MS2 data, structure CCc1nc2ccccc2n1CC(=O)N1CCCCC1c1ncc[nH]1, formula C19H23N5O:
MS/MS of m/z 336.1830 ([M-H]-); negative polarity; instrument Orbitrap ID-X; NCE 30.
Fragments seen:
mz           int
-------------------------
41.9981      53
133.0765     38
150.1030     100
159.0921     13
176.0823     11
185.0713     68
202.0979     60
336.1826     29
